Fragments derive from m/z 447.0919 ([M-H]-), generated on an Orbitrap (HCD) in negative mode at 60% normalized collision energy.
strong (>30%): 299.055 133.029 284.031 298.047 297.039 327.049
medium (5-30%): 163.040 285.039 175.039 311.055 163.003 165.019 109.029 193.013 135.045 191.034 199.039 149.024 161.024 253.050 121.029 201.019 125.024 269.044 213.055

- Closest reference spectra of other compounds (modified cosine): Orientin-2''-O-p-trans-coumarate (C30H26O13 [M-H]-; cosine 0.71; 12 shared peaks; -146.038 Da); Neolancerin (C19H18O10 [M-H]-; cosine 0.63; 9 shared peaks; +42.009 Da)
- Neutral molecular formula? C21H20O11
- Biosynthetic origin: Shikimates and Phenylpropanoids; Flavonoids
- Identify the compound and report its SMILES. O=c1cc(-c2ccc(O)c(O)c2)oc2c(C3OC(CO)C(O)C(O)C3O)c(O)cc(O)c12
- Give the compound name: Orientin
- Isolated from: Passiflora incarnata, Vitex polygama, among others
